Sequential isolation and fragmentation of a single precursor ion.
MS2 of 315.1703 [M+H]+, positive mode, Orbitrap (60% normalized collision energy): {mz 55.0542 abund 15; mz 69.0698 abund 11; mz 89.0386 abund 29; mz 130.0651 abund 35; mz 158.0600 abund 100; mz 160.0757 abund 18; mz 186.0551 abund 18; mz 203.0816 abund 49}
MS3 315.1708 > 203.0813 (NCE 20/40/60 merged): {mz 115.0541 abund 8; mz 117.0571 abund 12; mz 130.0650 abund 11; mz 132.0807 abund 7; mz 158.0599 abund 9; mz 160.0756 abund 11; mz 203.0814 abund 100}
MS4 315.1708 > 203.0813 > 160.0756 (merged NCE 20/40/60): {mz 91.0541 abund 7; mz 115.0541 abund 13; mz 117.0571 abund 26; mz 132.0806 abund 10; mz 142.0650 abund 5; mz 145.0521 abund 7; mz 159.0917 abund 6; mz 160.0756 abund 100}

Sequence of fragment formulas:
C18H23N2O3+ -(C7H12O)-> C11H11N2O2+ -(CHNO)-> C10H10NO+
1. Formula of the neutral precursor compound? C18H22N2O3
2. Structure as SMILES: Cn1c(=O)cc(C(=O)NC2CCOC(C)(C)C2)c2ccccc21
